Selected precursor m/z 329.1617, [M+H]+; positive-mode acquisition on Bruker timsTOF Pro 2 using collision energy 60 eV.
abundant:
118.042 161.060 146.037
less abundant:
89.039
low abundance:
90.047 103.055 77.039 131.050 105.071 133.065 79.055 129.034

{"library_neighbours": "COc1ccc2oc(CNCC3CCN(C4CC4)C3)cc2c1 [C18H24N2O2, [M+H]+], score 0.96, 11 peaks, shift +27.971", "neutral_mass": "328.1535", "formula": "C17H20N4O3", "precursor_ion": "C17H21N4O3+", "diagnostic_ions": "77.039 = phenyl", "smiles": "COc1ccc2oc(CN3CCOC(c4nncn4C)C3)cc2c1"}
